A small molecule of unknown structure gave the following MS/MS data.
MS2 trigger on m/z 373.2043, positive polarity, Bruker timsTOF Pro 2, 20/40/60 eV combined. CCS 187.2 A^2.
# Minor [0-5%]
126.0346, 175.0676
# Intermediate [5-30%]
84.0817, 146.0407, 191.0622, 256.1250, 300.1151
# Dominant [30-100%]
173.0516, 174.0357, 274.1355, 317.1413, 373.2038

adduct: [M+H]+
precursor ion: C20H26FN4O2+
neutral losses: C4H8 (butene) to 317.1413
diagnostic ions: 84.0817 = tetrahydropyridinium (piperidine type)
formula: C20H25FN4O2
rdbe: 10
groups: amide; urea; benzene ring; pyridine; piperidine; aryl fluoride
smiles: CC(C)(C)NC(=O)N1CCC(NC(=O)c2cc(F)cc3cccnc23)CC1
